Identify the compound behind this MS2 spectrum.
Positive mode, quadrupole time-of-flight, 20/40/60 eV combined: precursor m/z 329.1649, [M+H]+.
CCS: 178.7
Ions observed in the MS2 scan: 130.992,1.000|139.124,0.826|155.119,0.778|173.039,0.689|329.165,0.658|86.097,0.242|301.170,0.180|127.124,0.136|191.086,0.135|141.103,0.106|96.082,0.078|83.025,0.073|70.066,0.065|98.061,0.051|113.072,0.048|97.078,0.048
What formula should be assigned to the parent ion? C14H25N4O3S+. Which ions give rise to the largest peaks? 155.119 C8H15N2O+; 139.124 C8H15N2+; 130.992 C3H3N2O2S+. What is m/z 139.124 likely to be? C8H15N2+. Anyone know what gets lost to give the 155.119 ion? C6H10N2O2S. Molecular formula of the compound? C14H24N4O3S. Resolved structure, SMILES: CC1C(C)N(S(=O)(=O)c2cnn(C(C)C)c2)C(C)C(=O)N1C.
